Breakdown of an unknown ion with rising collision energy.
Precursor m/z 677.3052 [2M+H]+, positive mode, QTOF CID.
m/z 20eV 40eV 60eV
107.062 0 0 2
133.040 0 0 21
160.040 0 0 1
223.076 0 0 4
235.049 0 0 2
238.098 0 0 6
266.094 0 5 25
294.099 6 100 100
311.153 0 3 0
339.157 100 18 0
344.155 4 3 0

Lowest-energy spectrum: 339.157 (C17H19N6O2+) on top. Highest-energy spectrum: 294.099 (C15H12N5O2+) on top.
- From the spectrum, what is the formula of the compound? C17H18N6O2
- Structure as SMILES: CCNC(=O)c1ccc(C)c(NC(=O)c2cnc3c(c2)nnn3C)c1
- Known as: N-[5-(ethylcarbamoyl)-2-methylphenyl]-3-methyl-3H-[1,2,3]triazolo[4,5-b]pyridine-6-carboxamide
